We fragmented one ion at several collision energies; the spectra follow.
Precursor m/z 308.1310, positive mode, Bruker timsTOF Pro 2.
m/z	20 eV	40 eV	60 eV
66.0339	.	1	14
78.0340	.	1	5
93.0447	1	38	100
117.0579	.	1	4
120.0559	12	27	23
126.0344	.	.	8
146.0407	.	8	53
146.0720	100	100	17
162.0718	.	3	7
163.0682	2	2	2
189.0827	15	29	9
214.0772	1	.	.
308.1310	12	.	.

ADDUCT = [M+H]+
FRAGMENTS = 189.0827 C11H10FN2+, 146.0720 C8H8N3+, 146.0407 C9H5FN+, 120.0559 C6H6N3+
FORMULA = C17H14FN5
SMILES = CC(Nc1ccc2ccc(F)cc2n1)c1nnc2ccccn12
